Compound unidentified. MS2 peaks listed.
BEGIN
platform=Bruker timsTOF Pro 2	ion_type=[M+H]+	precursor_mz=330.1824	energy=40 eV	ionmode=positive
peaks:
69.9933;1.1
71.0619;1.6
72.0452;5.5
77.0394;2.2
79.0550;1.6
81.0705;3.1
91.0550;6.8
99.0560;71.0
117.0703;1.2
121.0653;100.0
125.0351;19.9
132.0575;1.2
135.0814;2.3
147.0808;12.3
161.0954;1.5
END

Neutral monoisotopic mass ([M+H]+): 330.1824 - 1.0073 = 329.1751 Da
The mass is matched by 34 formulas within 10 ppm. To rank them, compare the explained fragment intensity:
C15H24FN3O4 +0.1 ppm, 100%
C11H23N9OS +1.5 ppm, 100%
C18H23N3O3 +3.6 ppm, 100%
Fragment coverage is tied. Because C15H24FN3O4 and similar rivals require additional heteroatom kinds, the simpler C18H23N3O3 is chosen (+3.6 ppm; RDBE 9).
Fragment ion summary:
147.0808 C10H11O+, loss of C8H13N3O2
125.0351 C5H5N2O2+, loss of C13H19NO
121.0653 C8H9O+, loss of C10H15N3O2
99.0560 C4H7N2O+, loss of C14H17NO2
91.0550 C7H7+, loss of C11H17N3O3; benzyl/tropylium
Everything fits COc1ccc(C2CCCCCN2C(=O)Nc2cc(C)on2)cc1, a C18H23N3O3 molecule.
